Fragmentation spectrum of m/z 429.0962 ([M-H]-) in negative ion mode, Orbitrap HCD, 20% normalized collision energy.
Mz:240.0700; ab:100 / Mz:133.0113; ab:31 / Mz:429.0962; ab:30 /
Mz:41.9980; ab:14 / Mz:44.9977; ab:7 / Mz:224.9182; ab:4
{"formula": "C21H22N2O4S2", "rdbe": "12", "smiles": "O=C(NCCc1ccc(S(=O)(=O)N2CCOCC2)cc1)c1cc2ccccc2s1", "name": "N-{2-[4-(morpholin-4-ylsulfonyl)phenyl]ethyl}-1-benzothiophene-2-carboxamide"}
